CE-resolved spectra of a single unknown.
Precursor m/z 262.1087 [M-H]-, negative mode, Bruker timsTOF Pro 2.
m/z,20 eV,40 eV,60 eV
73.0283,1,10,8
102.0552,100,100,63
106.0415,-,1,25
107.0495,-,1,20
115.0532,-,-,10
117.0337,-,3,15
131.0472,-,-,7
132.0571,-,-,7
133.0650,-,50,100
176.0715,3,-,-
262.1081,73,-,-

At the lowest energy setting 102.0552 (C4H8NO2-) is the base peak; at the highest, 133.0650 (C9H9O-) is.
Q: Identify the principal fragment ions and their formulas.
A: 133.0650 C9H9O-; 117.0337 C8H5O-; 115.0532 C9H7-; 107.0495 C7H7O-; 106.0415 C7H6O-; 102.0552 C4H8NO2-; 73.0283 C3H5O2-
Q: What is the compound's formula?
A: C14H17NO4
Q: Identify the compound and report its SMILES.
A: CC(CNC(=O)C1CCOc2ccccc21)C(=O)O
